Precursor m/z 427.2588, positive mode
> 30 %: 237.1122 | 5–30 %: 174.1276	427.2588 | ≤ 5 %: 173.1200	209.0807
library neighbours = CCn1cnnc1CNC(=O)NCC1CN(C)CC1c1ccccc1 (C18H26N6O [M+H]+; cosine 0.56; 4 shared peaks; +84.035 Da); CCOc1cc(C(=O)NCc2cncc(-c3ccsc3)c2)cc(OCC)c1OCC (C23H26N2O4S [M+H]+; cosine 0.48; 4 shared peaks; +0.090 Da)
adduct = [M+H]+
formula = C25H34N2O4
fragments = 237.1122 C13H17O4+; 174.1276 C12H16N+
smiles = CCOc1cc(C(=O)NCCc2ccc3c(c2)CCCN3C)cc(OCC)c1OCC
instrument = Orbitrap ID-X
collision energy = 20% (normalized)
